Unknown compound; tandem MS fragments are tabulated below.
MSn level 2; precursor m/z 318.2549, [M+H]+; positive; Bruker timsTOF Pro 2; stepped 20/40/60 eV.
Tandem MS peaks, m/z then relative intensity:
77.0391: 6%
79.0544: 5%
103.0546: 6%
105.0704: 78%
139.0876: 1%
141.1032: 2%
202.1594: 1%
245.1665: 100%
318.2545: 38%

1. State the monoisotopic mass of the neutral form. 317.2467
2. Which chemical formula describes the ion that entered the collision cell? C19H32N3O+
3. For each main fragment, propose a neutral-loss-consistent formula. 245.1665 C15H21N2O+, 105.0704 C8H9+, 103.0546 C8H7+
4. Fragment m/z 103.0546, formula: C8H7+
5. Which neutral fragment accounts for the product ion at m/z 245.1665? C4H11N
6. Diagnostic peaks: 77.0391 = phenyl
7. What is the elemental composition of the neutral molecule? C19H31N3O
8. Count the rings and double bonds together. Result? 6
9. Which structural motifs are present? tertiary amine, urea, benzene ring, piperidine
10. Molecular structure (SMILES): C(c1ccc(C)cc1)N1CCC(CNC(=O)N(C)C(C)C)CC1
